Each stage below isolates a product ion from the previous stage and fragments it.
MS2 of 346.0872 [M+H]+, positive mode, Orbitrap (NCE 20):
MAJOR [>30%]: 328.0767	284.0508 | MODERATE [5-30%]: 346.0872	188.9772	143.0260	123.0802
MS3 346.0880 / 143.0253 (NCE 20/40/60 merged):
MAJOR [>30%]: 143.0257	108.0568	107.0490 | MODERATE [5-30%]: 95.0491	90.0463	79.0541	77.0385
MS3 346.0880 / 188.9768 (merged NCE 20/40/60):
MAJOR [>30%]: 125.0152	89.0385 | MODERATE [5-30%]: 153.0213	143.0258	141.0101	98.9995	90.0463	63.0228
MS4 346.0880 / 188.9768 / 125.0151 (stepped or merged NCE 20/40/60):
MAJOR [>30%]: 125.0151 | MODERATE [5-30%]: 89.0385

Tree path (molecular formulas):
C15H21ClNO4S+, minus C8H15NO2 gives C7H6ClO2S+, minus O2S gives C7H6Cl+
{"formula": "C15H20ClNO4S", "smiles": "c1(S(=O)(=O)N2CCCC(CCC(=O)O)C2)cc(Cl)ccc1C"}
